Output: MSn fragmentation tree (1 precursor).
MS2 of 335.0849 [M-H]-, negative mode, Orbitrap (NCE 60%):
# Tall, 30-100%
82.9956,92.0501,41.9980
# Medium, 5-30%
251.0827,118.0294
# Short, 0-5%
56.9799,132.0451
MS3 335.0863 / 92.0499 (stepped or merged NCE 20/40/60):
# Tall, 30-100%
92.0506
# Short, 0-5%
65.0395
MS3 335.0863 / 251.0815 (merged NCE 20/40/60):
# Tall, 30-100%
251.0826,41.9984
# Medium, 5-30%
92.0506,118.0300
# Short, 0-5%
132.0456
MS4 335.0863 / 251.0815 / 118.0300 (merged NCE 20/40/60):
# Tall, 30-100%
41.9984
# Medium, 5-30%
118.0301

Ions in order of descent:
C19H15N2O2S-, minus C13H9NO2S gives C6H6N-
C19H15N2O2S-, minus C4H4S gives C15H11N2O2-, minus C8H7NO gives C7H4NO-
State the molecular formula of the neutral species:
C19H16N2O2S
Best-matching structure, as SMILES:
Cc1cccc(NC(=O)c2cccc(NC(=O)c3cccs3)c2)c1
